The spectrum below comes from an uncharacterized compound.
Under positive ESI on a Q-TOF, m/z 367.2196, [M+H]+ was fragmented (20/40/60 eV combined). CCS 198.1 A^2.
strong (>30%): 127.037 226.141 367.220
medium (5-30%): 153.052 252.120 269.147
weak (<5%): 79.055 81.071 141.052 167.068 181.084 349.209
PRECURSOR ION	C20H29F2N2O2+
FRAGMENTS	269.147 C14H19F2N2O+; 252.120 C14H16F2NO+; 226.141 C13H18F2N+; 167.068 C10H9F2+; 153.052 C9H7F2+; 127.037 C7H5F2+
FORMULA	C20H28F2N2O2
SMILES	Fc1ccc(CCC2CCN(C(=O)NC3CCC(O)CC3)CC2)c(F)c1
NAME	4-[2-(2,4-difluorophenyl)ethyl]-N-[(1r,4r)-4-hydroxycyclohexyl]piperidine-1-carboxamide
